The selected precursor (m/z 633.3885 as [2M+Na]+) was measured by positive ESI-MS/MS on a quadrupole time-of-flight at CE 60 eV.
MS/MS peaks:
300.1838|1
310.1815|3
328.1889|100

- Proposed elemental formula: C18H27NO3
- Best-matching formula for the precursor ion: C36H54N2NaO6+
